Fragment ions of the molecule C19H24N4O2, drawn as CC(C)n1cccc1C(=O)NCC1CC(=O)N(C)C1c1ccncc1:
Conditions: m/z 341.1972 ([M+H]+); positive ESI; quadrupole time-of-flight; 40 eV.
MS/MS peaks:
```
80.0498/0.046 (C5H6N+)
94.0289/0.811 (C5H4NO+)
110.0602/0.051 (C6H8NO+)
110.0966/0.046 (C7H12N+)
130.0655/0.061 (C9H8N+)
132.0810/0.027 (C9H10N+)
136.0760/1.000 (C8H10NO+)
158.0604/0.024 (C10H8NO+)
161.1078/0.041 (C10H13N2+)
175.0866/0.026 (C10H11N2O+)
189.1032/0.094 (C11H13N2O+)
206.1295/0.022 (C11H16N3O+)
```
Ion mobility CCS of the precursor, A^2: 188.9
